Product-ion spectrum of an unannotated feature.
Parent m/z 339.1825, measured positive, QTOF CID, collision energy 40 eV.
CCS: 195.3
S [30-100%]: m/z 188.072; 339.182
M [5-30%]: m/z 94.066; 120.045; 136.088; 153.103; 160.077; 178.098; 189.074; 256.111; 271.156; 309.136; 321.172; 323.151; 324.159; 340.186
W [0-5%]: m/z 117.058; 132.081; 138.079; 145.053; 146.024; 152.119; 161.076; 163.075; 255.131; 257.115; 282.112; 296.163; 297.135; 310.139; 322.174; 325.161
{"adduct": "[M+H]+", "formula": "C19H22N4O2", "name": "N-(2-tert-butylpyrimidin-5-yl)-3-cyclopropaneamidobenzamide", "smiles": "CC(C)(C)c1ncc(NC(=O)c2cccc(NC(=O)C3CC3)c2)cn1"}
